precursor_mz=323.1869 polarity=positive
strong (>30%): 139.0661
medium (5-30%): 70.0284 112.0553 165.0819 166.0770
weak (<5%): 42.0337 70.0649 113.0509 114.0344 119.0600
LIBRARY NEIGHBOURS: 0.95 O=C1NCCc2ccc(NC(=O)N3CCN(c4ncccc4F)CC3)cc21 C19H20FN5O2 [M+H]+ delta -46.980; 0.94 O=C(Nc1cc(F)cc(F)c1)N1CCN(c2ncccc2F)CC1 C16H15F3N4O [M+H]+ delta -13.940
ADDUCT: [M+H]+
FORMULA: C16H23FN4O2
FRAGMENTS: 166.0770 C8H9FN3+; 165.0819 C9H10FN2+; 139.0661 C7H8FN2+; 119.0600 C7H7N2+; 70.0284 C3H4NO+
GROUPS: urea, pyridine, piperazine, aryl fluoride
SMILES: CC1(CNC(=O)N2CCN(c3ncccc3F)CC2)CCOC1
INSTRUMENT: Orbitrap ID-X
COLLISION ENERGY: NCE 60
